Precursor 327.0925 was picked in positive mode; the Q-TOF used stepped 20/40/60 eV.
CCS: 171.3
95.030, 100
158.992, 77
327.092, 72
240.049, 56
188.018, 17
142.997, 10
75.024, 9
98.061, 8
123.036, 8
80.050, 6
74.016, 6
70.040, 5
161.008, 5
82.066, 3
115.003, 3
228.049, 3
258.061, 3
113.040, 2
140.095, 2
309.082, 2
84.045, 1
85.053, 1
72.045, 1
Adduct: [M+H]+
Candidate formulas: C7H14F4N4O6 (+0.8 ppm), C13H15FN4O3S (+1.0 ppm), C16H11F5N2 (+3.0 ppm), C9H11FN10OS (+9.3 ppm); 81 CHNOPSFCl formulas within 10 ppm
Anyone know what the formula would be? C13H15FN4O3S
What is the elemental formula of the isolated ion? C13H16FN4O3S+
Which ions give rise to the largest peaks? 240.049 C11H11FNO2S+; 188.018 C7H7FNO2S+; 158.992 C6H4FO2S+; 142.997 C6H4FOS+; 98.061 C5H8NO+; 95.030 C6H4F+; 80.050 C5H6N+; 70.040 C2H4N3+
Rings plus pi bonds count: 8
Proposed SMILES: c1cc(S(=O)(=O)N2CCC(O)(Cn3ccnn3)C2)ccc1F
Substance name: 1-(4-fluorobenzenesulfonyl)-3-[(1H-1,2,3-triazol-1-yl)methyl]pyrrolidin-3-ol
